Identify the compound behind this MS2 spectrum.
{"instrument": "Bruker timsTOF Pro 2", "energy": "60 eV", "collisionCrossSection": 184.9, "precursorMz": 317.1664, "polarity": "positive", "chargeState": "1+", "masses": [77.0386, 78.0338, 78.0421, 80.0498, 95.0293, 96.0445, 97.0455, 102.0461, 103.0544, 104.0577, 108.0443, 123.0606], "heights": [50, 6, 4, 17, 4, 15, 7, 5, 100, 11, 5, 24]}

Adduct [M+H]+ -> M = 317.1664 - 1.0073 = 316.1591 Da
Of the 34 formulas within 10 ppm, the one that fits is C18H21FN2O2 (+1.3 ppm, RDBE 9).
Assign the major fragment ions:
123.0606 C8H8F+, loss of C10H14N2O2
103.0544 C8H7+, loss of C10H15FN2O2
96.0445 C5H6NO+, loss of C13H16FNO
80.0498 C5H6N+, loss of C13H16FNO2
77.0386 C6H5+, loss of C12H17FN2O2; phenyl
Correct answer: c1(CNC(C)c2cccc(F)c2)ccnc(OC2CCOC2)c1 with formula C18H21FN2O2
